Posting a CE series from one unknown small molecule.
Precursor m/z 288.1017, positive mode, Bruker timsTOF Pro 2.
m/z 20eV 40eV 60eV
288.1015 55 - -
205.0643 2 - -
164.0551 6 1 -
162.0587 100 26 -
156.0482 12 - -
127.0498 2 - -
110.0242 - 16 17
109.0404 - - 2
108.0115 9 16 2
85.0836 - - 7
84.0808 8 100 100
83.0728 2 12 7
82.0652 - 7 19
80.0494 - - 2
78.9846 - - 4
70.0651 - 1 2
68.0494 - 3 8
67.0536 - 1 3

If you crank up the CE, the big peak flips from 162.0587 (C6H12NO2S+) to 84.0808 (C5H10N+).
Q: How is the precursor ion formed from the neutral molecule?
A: [M+H]+
Q: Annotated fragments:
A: 162.0587 C6H12NO2S+; 110.0242 C5H4NO2+; 108.0115 C2H6NO2S+; 84.0808 C5H10N+; 83.0728 C5H9N+; 82.0652 C5H8N+
Q: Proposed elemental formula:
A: C11H17N3O4S
Q: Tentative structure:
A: Cc1cc(C(=O)NC2CCCN(S(C)(=O)=O)C2)no1
